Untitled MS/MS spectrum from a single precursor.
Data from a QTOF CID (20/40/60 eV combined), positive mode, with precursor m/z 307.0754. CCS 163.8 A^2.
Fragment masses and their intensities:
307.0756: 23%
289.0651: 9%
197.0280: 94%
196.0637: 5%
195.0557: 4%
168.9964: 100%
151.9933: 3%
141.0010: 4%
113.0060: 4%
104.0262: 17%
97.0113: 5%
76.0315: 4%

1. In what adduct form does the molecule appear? [M+H]+
2. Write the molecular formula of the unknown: C14H14N2O4S
3. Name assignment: 2-(ethanesulfonyl)-N-(4-hydroxypyridin-3-yl)benzamide
4. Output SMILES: CCS(=O)(=O)c1ccccc1C(=O)Nc1cnccc1O
